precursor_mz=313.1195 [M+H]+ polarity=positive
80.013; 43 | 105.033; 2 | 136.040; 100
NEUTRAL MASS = 312.1110
FORMULA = C17H16N2O4
RDBE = 11
SMILES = N(C(=O)c1ccc2c(n1)OCCO2)c1cccc2c1OCCC2
INSTRUMENT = Bruker timsTOF Pro 2
COLLISION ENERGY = 60 eV
CCS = 171.1
